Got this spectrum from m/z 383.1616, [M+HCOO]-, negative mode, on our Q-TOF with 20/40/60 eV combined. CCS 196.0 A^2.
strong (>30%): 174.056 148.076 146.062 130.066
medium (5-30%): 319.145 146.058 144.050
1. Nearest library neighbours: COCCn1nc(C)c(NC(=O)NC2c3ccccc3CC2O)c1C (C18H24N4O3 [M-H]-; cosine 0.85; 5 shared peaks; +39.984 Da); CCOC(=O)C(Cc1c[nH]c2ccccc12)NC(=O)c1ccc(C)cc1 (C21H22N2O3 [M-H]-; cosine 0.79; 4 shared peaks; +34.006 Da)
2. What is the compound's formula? C20H22N2O3
3. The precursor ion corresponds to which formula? C21H23N2O5-
4. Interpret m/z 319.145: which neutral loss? CH4O3
5. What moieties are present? alcohol, methoxy, urea, benzene ring
6. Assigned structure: COc1ccccc1C1CC1NC(=O)NC1c2ccccc2CC1O
